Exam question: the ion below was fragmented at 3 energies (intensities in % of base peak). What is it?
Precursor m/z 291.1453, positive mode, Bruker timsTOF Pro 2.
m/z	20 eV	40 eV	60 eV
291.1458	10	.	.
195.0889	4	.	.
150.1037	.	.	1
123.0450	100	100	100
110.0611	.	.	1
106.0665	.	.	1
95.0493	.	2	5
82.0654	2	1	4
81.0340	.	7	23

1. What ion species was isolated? [M+H]+
2. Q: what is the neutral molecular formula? C14H18N4O3
3. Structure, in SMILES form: Cc1cc(C(=O)N2CCC(O)(Cn3ccnn3)C2)c(C)o1
